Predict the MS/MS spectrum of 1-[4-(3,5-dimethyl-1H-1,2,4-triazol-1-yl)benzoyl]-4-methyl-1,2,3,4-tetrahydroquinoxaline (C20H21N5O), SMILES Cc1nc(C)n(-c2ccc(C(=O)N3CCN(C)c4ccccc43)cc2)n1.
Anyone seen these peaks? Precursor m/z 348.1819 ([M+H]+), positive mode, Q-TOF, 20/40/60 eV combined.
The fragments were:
big peaks (>30%): m/z 173.095, 348.183
mid-size peaks (5-30%): m/z 131.061, 147.092, 148.100, 159.056, 172.087
small peaks (<5%): m/z 104.050, 133.076, 200.082
